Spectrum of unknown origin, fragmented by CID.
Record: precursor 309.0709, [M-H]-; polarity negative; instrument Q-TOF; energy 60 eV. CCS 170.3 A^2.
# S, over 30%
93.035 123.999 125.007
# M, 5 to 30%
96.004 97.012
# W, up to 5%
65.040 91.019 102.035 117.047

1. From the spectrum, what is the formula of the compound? C17H14N2O2S
2. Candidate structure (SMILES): N#Cc1ccc(N2CCC(Sc3ccccc3O)C2=O)cc1
